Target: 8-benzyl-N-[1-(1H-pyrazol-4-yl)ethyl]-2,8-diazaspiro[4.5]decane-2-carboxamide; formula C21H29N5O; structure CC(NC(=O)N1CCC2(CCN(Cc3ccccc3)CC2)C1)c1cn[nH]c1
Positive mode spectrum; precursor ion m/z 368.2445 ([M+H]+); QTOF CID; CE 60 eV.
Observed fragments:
65.039 3 C5H5+
91.055 100 C7H7+
95.061 7 C5H7N2+
167.119 3 C9H15N2O+
